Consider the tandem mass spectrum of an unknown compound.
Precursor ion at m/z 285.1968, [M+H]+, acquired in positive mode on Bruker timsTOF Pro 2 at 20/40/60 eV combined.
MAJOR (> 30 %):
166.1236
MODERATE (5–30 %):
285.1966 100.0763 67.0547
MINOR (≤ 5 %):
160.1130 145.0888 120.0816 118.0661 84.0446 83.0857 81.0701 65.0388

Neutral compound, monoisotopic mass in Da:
284.1889
Precursor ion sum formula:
C18H25N2O+
Assignment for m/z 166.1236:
C10H16NO+
Which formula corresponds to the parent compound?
C18H24N2O
Degree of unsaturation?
8
SMILES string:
CC(CNC(=O)CC1C=CCC1)N1CCc2ccccc21
Proper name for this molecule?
2-(cyclopent-2-en-1-yl)-N-[2-(2,3-dihydro-1H-indol-1-yl)propyl]acetamide
